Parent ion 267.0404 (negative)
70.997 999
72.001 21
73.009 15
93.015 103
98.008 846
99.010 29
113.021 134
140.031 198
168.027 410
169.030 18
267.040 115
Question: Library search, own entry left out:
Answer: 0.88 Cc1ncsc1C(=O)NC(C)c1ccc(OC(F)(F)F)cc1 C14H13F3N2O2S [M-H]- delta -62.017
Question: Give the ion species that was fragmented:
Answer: [M-H]-
Question: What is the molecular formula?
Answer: C12H10F2N2OS
Question: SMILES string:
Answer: Cc1ncsc1C(=O)NCc1cc(F)cc(F)c1
Question: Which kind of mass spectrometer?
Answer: Bruker timsTOF Pro 2
Question: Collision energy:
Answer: stepped 20/40/60 eV
Question: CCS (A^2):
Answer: 157.0
